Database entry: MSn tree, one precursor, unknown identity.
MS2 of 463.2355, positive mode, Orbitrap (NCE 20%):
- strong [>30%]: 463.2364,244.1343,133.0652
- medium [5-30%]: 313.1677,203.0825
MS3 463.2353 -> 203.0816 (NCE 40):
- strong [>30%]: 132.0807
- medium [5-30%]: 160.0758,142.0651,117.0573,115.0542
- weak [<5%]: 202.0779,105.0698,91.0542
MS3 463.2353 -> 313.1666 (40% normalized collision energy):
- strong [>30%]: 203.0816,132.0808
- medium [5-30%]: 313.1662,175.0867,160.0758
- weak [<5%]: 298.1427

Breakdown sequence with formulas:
C26H31N4O4+ -(C15H20N2O2)-> C11H11N2O2+
C26H31N4O4+ -(C9H10O2)-> C17H21N4O2+
Ion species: [M+H]+
Proposed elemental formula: C26H30N4O4
Candidate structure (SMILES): N1C(=O)NC(C)(c2cccc(CNC(=O)C3CCCN(C(=O)c4cc(C)cc(C)c4)C3)c2)C1=O
